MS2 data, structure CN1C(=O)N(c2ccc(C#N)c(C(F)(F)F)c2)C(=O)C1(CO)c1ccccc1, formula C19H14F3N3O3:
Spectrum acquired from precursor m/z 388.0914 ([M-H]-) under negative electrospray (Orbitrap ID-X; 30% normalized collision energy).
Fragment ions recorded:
m/e & height & Ion \\
118.0663 & 13 & C8H8N- \\
132.0819 & 12 & C9H10N- \\
175.0274 & 28 &  \\
185.0332 & 13 & C8H4F3N2- \\
190.0508 & 80 & C10H8NO3- \\
211.0122 & 13 & C9H2F3N2O- \\
343.0561 & 100 &  \\
344.1000 & 3 & C18H13F3N3O- \\
358.0793 & 72 & C18H11F3N3O2- \\
388.0904 & 5 & C19H13F3N3O3- \\
